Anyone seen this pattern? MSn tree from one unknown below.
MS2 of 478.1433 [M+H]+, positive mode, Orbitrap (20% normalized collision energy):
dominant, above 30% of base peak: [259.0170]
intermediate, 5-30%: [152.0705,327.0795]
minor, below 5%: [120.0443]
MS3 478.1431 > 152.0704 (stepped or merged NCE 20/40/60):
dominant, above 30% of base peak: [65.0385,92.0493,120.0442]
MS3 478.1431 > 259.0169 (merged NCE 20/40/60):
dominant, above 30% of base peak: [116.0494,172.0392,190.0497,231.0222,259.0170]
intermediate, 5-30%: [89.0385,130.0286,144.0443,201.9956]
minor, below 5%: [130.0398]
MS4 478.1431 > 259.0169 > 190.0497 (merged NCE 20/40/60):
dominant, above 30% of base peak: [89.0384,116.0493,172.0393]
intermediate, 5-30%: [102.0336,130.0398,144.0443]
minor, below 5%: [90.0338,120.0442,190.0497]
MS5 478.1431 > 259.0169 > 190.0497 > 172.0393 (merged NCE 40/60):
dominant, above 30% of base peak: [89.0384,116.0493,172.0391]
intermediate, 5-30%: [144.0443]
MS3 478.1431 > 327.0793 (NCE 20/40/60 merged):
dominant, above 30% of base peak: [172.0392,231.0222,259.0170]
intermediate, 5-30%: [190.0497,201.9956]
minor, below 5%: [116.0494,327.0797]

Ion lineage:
C25H24N3O5S+ -(C17H14N2O3S)-> C8H10NO2+
C25H24N3O5S+ -(C13H17NO2)-> C12H7N2O3S+
C25H24N3O5S+ -(C8H9NO2)-> C17H15N2O3S+
1. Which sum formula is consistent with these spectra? C25H23N3O5S
2. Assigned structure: COC(=O)c1ccccc1NC(=O)CSc1nc2c(oc3ccccc32)c(=O)n1C1CCCC1
